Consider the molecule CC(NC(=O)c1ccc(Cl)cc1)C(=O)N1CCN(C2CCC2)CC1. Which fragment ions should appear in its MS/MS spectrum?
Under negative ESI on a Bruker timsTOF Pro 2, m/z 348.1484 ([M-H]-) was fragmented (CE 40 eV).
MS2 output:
strong (>30%): 111.0013 [C6H4Cl-] 208.0168 [C10H7ClNO2-] 164.0278 [C9H7ClN-]
medium (5-30%): 153.0113 [C8H6ClO-] 180.0222 [C9H7ClNO-] 149.0052 [C8H4ClN-]
weak (<5%): 139.0506 [C6H7N2O2-]
